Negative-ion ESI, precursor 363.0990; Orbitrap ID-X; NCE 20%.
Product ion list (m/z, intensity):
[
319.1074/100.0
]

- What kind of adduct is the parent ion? [M-H]-
- Mass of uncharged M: 364.1059
- So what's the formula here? C20H16N2O5
- What's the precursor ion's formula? C20H15N2O5-
- NP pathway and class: Alkaloids; Tryptophan alkaloids; Pyrroloquinoline alkaloids
- Moieties: lactone; phenol; alcohol; benzene ring; pyridine
- Top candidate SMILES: CCC1(O)C(=O)OCc2c1cc1n(c2=O)Cc2cc3cc(O)ccc3nc2-1
- Library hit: 10-Hydroxycamptothecin
- Source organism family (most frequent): Nyssaceae
